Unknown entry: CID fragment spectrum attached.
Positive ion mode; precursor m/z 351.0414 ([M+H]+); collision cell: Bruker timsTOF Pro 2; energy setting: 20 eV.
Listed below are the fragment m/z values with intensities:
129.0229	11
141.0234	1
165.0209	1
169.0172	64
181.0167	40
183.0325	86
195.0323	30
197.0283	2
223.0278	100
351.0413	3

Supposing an [M+H]+ ion, M works out to 351.0414 - 1.0073 = 350.0341 Da.
Of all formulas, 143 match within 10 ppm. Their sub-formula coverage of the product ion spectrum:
C9H18O10S2 0.0 ppm, 100%
C18H7FN2O5 +0.6 ppm, 100%
C9H9F3N8S2 -0.7 ppm, 100%
C15H12Cl2N4O2 +1.1 ppm, 100%
Peak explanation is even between C15H12Cl2N4O2 and C9H18O10S2. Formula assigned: C15H12Cl2N4O2 (+1.1 ppm, RDBE 11).
Interpretation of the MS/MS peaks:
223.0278 C10H8ClN2O2+, loss of C5H5ClN2
195.0323 C9H8ClN2O+, loss of C6H5ClN2O
183.0325 C8H8ClN2O+, loss of C7H5ClN2O
181.0167 C8H6ClN2O+, loss of C7H7ClN2O
169.0172 C7H6ClN2O+, loss of C8H7ClN2O
129.0229 C5H6ClN2+, loss of C10H7ClN2O2
Output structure O=C(Nc1ncccc1Cl)C1CC1C(=O)Nc1ncccc1Cl, formula C15H12Cl2N4O2.
